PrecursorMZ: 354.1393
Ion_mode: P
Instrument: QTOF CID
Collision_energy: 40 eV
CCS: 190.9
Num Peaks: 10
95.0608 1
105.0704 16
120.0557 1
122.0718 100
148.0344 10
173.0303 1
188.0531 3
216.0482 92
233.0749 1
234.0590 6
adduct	[M+H]+
formula	C18H19N5OS
smiles	Cc1ccc(Cc2nc(C(=O)NC3CCCn4ncnc43)cs2)cc1
name	2-[(4-methylphenyl)methyl]-N-{5H,6H,7H,8H-[1,2,4]triazolo[1,5-a]pyridin-8-yl}-1,3-thiazole-4-carboxamide
